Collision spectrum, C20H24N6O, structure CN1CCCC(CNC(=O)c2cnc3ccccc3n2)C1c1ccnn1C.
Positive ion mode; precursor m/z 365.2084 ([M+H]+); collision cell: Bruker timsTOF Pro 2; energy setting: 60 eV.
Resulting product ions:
161.1084;4 (C10H13N2+)
149.1077;6 (C9H13N2+)
146.0844;5 (C9H10N2+)
135.0920;5 (C8H11N2+)
133.0763;7 (C8H9N2+)
131.0617;5 (C8H7N2+)
129.0451;100 (C8H5N2+)
120.0742;5
119.0611;4 (C7H7N2+)
110.0968;49 (C7H12N+)
106.0653;4 (C7H8N+)
102.0342;25 (C7H4N+)
97.0886;4 (C6H11N+)
96.0810;6 (C6H10N+)
95.0606;21 (C5H7N2+)
94.0656;9 (C6H8N+)
Ion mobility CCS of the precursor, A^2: 193.6
